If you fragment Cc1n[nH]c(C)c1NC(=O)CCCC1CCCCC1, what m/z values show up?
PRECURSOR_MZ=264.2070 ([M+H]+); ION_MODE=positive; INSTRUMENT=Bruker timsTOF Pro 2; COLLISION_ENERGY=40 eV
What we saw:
67.0549 7.5 <C5H7+>, 77.0392 7.3 <C6H5+>, 79.0548 12.9 <C6H7+>, 81.0704 6.2 <C6H9+>, 91.0548 7.0 <C7H7+>, 93.0704 22.5 <C7H9+>, 95.0609 100.0 <C5H7N2+>, 107.0859 13.6 <C8H11+>, 109.1017 7.6 <C8H13+>, 112.0873 29.4 <C5H10N3+>, 135.1172 8.4 <C10H15+>, 264.2075 15.1 <C15H26N3O+>
Ion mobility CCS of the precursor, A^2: 180.2
